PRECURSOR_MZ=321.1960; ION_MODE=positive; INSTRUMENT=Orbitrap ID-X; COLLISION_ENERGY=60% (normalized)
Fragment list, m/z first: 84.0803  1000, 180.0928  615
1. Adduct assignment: [M+H-H2O]+
2. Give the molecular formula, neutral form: C21H26N2O2
3. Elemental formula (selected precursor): C21H25N2O+
4. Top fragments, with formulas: 180.0928 C14H12+, 84.0803 C5H10N+
5. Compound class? Benzene and substituted derivatives / Diphenylmethanes
6. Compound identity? 2-hydroxy-2,2-bis(3-methylphenyl)-N-(1-piperidinyl)acetamide
7. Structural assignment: Cc1cccc(C(O)(C(=O)NN2CCCCC2)c2cccc(C)c2)c1
